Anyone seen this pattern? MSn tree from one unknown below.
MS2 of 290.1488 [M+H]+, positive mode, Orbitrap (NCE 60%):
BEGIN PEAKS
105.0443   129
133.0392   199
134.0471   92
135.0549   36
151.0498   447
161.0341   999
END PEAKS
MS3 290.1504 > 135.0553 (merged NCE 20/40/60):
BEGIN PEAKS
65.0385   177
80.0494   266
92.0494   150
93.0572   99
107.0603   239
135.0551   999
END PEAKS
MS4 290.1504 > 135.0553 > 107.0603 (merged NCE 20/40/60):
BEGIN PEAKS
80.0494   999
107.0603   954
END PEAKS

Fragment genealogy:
C15H20N3O3+ -(C8H13NO2)-> C7H7N2O+ -(CO)-> C6H7N2+
1. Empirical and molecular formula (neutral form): C15H19N3O3
2. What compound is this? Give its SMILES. CCOc1nc2ccc(C(=O)NCC3CCCO3)cc2[nH]1
